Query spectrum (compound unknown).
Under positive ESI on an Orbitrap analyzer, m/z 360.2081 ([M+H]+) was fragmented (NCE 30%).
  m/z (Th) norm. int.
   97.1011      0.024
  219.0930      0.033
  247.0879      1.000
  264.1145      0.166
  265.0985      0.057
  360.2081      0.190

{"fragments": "264.1145 C13H15FN3O2+, 247.0879 C13H12FN2O2+, 219.0930 C12H12FN2O+", "formula": "C20H26FN3O2", "groups": "amide; benzene ring; pyrazole; aryl fluoride", "smiles": "CCCOc1cn(-c2ccc(F)cc2)nc1C(=O)NC1CCCCC1C"}
